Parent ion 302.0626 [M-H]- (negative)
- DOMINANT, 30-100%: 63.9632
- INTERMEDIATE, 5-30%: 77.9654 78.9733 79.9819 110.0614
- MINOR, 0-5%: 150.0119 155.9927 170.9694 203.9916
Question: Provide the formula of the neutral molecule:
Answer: C13H18ClNO3S
Question: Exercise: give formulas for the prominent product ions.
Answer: 170.9694 C7H4ClOS-; 79.9819 H2NO2S-; 78.9733 HNO2S-; 77.9654 NO2S-; 63.9632 O2S-
Question: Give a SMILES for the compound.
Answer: c1(Cl)cccc(S(=O)(=O)NC2CCC(O)CC2)c1C
Question: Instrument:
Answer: Bruker timsTOF Pro 2
Question: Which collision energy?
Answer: 60 eV
Question: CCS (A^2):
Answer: 166.9
